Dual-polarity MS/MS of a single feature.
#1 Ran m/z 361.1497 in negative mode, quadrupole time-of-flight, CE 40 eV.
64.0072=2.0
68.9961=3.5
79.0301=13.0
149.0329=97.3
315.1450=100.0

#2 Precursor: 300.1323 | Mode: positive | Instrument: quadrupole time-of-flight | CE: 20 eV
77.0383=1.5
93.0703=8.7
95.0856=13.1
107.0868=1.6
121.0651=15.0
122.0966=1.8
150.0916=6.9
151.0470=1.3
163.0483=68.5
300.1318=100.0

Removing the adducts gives 316.1515 from 361.1497 as [M+HCOO]-; 316.1516 from 300.1323 as [M+H-NH3]+.
formula	C14H19F3N4O
fragments	from the [M+HCOO]- precursor, 315.1450 C14H18F3N4O-; 149.0329 C5H4F3N2-; 79.0301 C4H3N2-; 68.9961 CF3-
smiles	Cn1nc(C(F)(F)F)cc1CNC(=O)C1CC2CC(N)C2C1
